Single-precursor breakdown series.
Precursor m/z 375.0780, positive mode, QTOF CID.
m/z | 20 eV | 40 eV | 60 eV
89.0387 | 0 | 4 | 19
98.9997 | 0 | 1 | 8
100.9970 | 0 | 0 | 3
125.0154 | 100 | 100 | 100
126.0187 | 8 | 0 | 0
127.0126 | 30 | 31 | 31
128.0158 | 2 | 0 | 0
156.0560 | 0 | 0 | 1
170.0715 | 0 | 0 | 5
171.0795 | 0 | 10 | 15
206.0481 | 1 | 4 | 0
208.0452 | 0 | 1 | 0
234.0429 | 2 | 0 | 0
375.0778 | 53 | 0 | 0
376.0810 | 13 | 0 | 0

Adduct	[M+H]+
Fragments	125.0154 C7H6Cl+; 89.0387 C7H5+
Formula	C18H16Cl2N4O
Smiles	Cc1cc(C)n(-c2ccc(Cl)c(C(=O)NCc3ccc(Cl)cc3)n2)n1
